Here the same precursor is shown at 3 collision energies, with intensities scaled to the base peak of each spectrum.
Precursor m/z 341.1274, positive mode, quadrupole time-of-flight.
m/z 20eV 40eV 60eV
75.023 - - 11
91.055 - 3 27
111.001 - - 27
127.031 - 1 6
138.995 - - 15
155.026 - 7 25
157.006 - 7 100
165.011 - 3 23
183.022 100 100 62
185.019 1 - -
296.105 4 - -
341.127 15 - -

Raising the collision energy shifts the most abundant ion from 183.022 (C9H8ClO2+) to 157.006 (C7H6ClO2+).
Which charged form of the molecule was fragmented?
[M+H]+
Annotated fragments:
183.022 C9H8ClO2+, 165.011 C9H6ClO+, 157.006 C7H6ClO2+, 155.026 C8H8ClO+, 138.995 C7H4ClO+, 111.001 C6H4Cl+, 91.055 C7H7+, 75.023 C6H3+
Which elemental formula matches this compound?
C16H21ClN2O4
Structure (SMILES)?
C(N)(=O)C1(COC)CCCN1Cc1cc(Cl)c2c(c1)OCCO2
